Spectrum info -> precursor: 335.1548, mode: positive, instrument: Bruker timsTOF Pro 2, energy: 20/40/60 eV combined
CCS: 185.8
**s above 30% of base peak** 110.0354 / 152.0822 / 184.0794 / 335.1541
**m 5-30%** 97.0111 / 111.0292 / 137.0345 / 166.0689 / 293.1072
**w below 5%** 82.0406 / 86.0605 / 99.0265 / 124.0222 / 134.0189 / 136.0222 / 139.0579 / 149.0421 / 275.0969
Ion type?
[M+H]+
Predicted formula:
C16H22N4O2S
2D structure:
CC1CN(C(=O)Nc2cnn(C(C)C)c2)CC(c2ccsc2)O1
What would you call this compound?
2-methyl-N-[1-(propan-2-yl)-1H-pyrazol-4-yl]-6-(thiophen-3-yl)morpholine-4-carboxamide
